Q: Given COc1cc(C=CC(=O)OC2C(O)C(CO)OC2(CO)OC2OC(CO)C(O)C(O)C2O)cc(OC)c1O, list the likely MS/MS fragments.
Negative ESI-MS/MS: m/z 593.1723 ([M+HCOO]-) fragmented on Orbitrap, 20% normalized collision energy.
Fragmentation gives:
m/z 205.049: 100, 223.060: 14, 341.108: 6, 367.101: 5, 547.166: 79.
